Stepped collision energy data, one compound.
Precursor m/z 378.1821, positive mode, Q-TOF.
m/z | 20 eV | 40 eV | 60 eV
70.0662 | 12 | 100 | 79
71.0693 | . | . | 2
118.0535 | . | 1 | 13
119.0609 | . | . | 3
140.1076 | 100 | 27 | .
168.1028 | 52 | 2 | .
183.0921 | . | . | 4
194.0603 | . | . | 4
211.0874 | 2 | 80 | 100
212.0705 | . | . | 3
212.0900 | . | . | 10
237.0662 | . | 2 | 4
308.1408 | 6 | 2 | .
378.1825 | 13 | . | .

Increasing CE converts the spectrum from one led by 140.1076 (C8H14NO+) to one led by 211.0874 (C13H11N2O+).
Question: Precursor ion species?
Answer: [M+H]+
Question: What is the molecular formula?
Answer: C22H23N3O3
Question: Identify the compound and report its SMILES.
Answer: CCCC(=O)N1CCCC1C(=O)Nc1ccc(-c2nc3ccccc3o2)cc1
